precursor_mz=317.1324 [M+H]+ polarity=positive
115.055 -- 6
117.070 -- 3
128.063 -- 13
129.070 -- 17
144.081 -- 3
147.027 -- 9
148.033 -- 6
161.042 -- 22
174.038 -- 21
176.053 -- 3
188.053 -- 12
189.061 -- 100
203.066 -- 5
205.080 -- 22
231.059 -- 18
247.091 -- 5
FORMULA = C17H20N2O2S
SMILES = Cc1ncsc1-c1ccc(CNC(=O)CC2(O)CCC2)cc1
INSTRUMENT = Bruker timsTOF Pro 2
COLLISION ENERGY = 60 eV
CCS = 185.9
